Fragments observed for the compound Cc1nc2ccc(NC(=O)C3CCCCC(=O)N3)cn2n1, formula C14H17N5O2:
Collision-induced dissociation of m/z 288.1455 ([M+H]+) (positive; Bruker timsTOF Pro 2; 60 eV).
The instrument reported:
# LARGE [above 30% of base peak]
81.0453 / 108.0565 / 149.0828 / 173.0832 / 175.0627
# MEDIUM [5-30%]
91.0295 / 105.0453 / 106.0405 / 107.0246 / 119.0248 / 132.0561 / 133.0638 / 134.0355 / 147.0739 / 148.0746 / 187.0984
